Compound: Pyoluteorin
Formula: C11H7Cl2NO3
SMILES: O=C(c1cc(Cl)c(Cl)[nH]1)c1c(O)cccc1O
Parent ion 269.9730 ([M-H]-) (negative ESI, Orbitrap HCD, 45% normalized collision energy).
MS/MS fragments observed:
intense [> 30 %] at m/z 109.029; 133.956; 135.008.
moderate [5–30 %] at m/z 91.018; 233.995.
faint [≤ 5 %] at m/z 65.039; 225.982; 269.972.
